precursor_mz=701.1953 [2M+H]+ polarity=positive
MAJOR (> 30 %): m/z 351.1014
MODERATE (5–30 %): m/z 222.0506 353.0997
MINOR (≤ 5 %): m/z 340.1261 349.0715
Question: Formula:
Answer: C16H18N2O5S
Question: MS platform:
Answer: Bruker timsTOF Pro 2
Question: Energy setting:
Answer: 20 eV
Question: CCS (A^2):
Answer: 241.3
